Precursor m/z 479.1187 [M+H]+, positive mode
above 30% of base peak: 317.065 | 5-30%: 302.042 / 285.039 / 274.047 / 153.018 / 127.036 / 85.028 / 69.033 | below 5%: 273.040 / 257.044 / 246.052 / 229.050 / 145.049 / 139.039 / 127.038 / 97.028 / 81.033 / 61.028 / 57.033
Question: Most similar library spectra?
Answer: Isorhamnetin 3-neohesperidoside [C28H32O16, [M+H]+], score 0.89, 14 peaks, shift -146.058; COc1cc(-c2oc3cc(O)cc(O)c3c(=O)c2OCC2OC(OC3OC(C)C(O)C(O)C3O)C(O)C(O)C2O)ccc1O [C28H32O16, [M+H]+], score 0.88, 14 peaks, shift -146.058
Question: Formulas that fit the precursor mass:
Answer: C22H22O12 (+0.6 ppm), C14H26ClF2N6O4PS (-3.4 ppm), C17H24Cl2N6O6 (-4.2 ppm), C24H28ClO4PS (-4.2 ppm); 222 CHNOPSFCl formulas within 5 ppm
Question: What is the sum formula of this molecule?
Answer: C22H22O12
Question: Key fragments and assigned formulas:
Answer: 317.065 C16H13O7+; 302.042 C15H10O7+; 285.039 C15H9O6+; 274.047 C14H10O6+; 153.018 C7H5O4+; 97.028 C5H5O2+; 85.028 C4H5O2+; 69.033 C4H5O+
Question: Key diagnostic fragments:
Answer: 153.018 = flavonoid A-ring RDA ion (1,3A+)
Question: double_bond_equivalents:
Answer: 12
Question: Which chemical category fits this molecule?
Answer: Phenylpropanoids and polyketides > Flavonoids > Flavonoid glycosides
Question: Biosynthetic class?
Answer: Shikimates and Phenylpropanoids > Flavonoids > Flavonols
Question: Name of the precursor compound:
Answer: isorhamnetin-3-O-glucoside
Question: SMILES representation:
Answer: COc1cc(-c2oc3cc(O)cc(O)c3c(=O)c2OC2OC(CO)C(O)C(O)C2O)ccc1O
Question: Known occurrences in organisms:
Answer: Ginkgo biloba, Brassica rapa, Anthyllis onobrychoides, among others
Question: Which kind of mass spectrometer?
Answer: Orbitrap ID-X
Question: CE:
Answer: merged NCE 15/20/60
